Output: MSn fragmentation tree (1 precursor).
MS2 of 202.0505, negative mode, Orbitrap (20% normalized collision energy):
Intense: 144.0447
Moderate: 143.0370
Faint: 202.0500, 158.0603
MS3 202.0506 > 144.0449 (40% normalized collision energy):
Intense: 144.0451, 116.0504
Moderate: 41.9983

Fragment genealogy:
C11H8NO3- -(C2H2O2)-> C9H6NO-
{"adduct": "[M-H]-", "formula": "C11H9NO3", "class": "Organoheterocyclic compounds > Quinolines and derivatives", "smiles": "c1(C(=O)O)cc(OC)nc2ccccc12"}
